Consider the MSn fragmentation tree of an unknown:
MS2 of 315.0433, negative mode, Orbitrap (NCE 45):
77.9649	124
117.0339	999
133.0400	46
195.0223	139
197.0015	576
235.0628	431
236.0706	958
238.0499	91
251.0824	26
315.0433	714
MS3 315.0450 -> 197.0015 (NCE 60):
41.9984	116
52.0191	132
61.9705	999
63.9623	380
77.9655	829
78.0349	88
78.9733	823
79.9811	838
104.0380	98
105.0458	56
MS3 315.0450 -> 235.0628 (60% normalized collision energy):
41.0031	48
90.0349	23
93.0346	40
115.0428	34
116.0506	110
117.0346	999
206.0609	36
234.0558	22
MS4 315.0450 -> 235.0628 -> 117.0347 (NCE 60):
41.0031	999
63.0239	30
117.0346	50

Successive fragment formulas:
C15H11N2O4S- -(H2NO2S)-> C15H9NO2- -(C7H4NO)-> C8H5O-
Name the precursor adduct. [M-H]-. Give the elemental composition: C15H12N2O4S. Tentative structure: c1ccc2oc(=O)cc(Nc3ccc(S(N)(=O)=O)cc3)c2c1.
